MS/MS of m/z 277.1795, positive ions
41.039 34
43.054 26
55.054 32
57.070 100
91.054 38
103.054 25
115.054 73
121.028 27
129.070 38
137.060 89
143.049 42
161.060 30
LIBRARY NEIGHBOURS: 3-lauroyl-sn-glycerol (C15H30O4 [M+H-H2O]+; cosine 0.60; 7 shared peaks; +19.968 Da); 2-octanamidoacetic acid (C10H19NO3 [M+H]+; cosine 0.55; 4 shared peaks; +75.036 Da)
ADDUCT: [M+H]+
CANDIDATE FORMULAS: C15H26F2S (-0.4 ppm), C17H24O3 (-1.2 ppm), C12H25ClN4O (+1.9 ppm), C10H24N6OS (-3.6 ppm), C10H21FN6O2 (+4.4 ppm); 6 CHNOPSFCl formulas within 5 ppm
FORMULA: C17H24O3
PRECURSOR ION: C17H25O3+
FRAGMENTS: 137.060 C8H9O2+; 115.054 C9H7+; 57.070 C4H9+
CLASS: Phenylpropanoids and polyketides > Cinnamic acids and derivatives > Hydroxycinnamic acids and derivatives
GROUPS: ketone, phenol, methoxy, benzene ring
SMILES: CCCCCCCC(=O)C=Cc1ccc(O)c(OC)c1
INSTRUMENT: Orbitrap ID-X
COLLISION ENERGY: NCE 60
